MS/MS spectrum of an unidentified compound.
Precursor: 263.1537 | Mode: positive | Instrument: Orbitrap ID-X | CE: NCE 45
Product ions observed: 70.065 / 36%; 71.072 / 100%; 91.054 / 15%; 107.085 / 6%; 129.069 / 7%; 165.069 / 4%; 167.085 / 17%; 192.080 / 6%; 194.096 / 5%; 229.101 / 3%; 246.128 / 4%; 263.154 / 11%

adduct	[M+H]+
neutral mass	262.1470
precursor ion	C18H19N2+
fragments	194.096 C14H12N+, 192.080 C14H10N+, 167.085 C13H11+, 71.072 C4H9N+, 70.065 C4H8N+
diagnostic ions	70.065 = pyrrolinium (proline/pyrrolidine immonium)
formula	C18H18N2
rdbe	11
groups	secondary amine, nitrile, benzene ring, pyrrolidine
smiles	c1(C(C#N)(c2ccccc2)C2CCNC2)ccccc1
